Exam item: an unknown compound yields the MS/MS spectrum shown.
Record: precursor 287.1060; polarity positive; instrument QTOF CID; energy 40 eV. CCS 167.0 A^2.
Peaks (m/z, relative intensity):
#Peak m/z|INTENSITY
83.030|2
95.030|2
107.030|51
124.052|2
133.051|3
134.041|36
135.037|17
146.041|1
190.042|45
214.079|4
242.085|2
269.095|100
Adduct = [M+H]+
Neutral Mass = 286.0978
Precursor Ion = C13H12FN6O+
Fragments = 269.095 C13H10FN6+; 190.042 C9H5FN3O+
Neutral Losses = H2O (water) to 269.095
Formula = C13H11FN6O
Rdbe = 11
Groups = amide; benzene ring; pyrazole; aryl fluoride
Name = 2-(4-fluorophenyl)-N-(1-methyl-1H-pyrazol-3-yl)-2H-1,2,3-triazole-4-carboxamide
Smiles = Cn1ccc(NC(=O)c2cnn(-c3ccc(F)cc3)n2)n1
